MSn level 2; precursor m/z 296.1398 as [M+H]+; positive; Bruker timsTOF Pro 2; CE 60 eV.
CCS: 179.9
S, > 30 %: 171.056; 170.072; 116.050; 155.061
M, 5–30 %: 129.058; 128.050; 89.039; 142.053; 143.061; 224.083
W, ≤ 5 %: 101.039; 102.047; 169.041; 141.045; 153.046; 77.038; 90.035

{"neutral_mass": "295.1321", "candidate_formulas": "C8H19FN7O2P (+1.1 ppm), C17H17N3O2 (+1.5 ppm), C14H21N3O2S (-9.9 ppm); 24 CHNOPSFCl formulas within 10 ppm", "formula": "C17H17N3O2", "precursor_ion": "C17H18N3O2+", "fragments": "224.083 C13H10N3O+; 170.072 C10H8N3+; 129.058 C9H7N+; 128.050 C9H6N+", "smiles": "CCOC1CC(c2nc(-c3ccc4ncccc4c3)no2)C1", "name": "6-[5-(3-ethoxycyclobutyl)-1,2,4-oxadiazol-3-yl]quinoline"}
